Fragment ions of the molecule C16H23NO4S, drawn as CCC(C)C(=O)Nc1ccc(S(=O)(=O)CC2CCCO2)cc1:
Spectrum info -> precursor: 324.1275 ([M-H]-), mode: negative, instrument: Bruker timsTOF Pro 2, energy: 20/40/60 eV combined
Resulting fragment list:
91.043, 0.03; 118.030, 0.25; 134.025, 0.06; 175.101, 0.75; 191.095, 0.06; 324.128, 1.00
Collision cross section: 181.4
